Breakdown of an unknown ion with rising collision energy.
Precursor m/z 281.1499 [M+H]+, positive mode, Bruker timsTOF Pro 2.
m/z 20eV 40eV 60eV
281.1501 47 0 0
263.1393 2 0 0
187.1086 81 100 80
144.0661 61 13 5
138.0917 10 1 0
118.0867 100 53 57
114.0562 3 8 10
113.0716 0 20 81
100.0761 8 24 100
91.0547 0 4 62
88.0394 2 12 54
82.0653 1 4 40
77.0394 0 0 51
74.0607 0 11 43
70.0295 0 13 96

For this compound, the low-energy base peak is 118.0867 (C5H12NO2+) and the high-energy base peak is 100.0761 (C5H10NO+).
formula: C14H20N2O4
smiles: N(CCOc1ccccc1)C(=O)N1CCOC(CO)C1
